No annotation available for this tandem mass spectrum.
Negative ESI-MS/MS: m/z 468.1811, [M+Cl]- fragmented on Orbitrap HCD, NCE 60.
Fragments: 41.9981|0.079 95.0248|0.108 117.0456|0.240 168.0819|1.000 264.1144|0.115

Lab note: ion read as [M+Cl]-, so M = 468.1811 - 34.9694 = 433.2117 Da.
Even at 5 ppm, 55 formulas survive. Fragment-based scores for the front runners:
C24H27N5O3 +0.7 ppm, 100%
C21H28FN5O4 -1.9 ppm, 93%
C19H28ClN9O +2.7 ppm, 93%
C18H28N9O2P +3.1 ppm, 100%
Tied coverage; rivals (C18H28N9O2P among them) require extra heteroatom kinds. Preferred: C24H27N5O3, +0.7 ppm, RDBE 14.
Interpretation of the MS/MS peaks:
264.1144 C16H14N3O-, loss of C8H13ClN2O2
168.0819 C12H10N-, loss of C12H17ClN4O3
41.9981 CNO-, loss of C23H27ClN4O2; cyanate
Putative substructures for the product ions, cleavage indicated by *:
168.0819 *N(c1ccccc1)c1ccccc1
Compound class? Organoheterocyclic compounds > Diazines > Pyrimidines and pyrimidine derivatives
Verdict: O=C(CCCCCCNC(=O)c1cnc(N(c2ccccc2)c2ccccc2)nc1)NO (formula C24H27N5O3).
